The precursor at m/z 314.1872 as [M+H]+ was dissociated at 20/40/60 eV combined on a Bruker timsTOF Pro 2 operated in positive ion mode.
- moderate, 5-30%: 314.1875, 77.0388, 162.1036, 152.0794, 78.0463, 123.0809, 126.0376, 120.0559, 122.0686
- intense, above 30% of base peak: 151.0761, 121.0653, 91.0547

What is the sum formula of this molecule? C18H23N3O2. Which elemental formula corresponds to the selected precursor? C18H24N3O2+. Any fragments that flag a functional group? 91.0547 = benzyl/tropylium; 77.0388 = phenyl. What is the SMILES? COc1ccc(OC)c(CNc2cccnc2N2CCCC2)c1.
